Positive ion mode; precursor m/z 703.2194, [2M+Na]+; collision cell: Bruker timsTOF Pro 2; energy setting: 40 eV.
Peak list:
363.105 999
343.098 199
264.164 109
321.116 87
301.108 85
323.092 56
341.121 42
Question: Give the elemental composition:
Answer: C15H15F3N4O2
